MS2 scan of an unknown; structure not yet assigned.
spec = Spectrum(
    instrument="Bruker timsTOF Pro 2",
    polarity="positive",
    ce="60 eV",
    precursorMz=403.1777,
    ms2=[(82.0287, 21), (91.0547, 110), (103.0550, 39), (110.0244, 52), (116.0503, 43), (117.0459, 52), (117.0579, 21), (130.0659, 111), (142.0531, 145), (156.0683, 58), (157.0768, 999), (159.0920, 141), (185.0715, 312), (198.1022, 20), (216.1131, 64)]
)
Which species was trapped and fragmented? [M+H]+
Top-ranked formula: C23H22N4O3
Enter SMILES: C1C(=O)N(Cc2ccccc2)C(=O)C1N(C)C(=O)c1ccc2nc(C)c(C)nc2c1
